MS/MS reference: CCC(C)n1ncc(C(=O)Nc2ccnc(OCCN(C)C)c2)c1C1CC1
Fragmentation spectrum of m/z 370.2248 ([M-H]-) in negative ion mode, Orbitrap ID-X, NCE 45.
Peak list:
107.0609 335
108.0328 44
109.0401 882
163.1234 999
180.1134 768
